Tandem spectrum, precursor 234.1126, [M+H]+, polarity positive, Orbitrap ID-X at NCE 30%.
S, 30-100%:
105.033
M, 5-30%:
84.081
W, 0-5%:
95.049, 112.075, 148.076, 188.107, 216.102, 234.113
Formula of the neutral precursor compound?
C13H15NO3
Precursor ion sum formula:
C13H16NO3+
Which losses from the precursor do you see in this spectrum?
CH2O2 (formic acid (or H2O + CO)) to 188.107
Diagnostic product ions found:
105.033 = benzoyl, 84.081 = tetrahydropyridinium (piperidine type)
Compound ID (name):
1-Benzoylpiperidine-3-carboxylic acid
Structure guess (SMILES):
O=C(O)C1CCCN(C(=O)c2ccccc2)C1
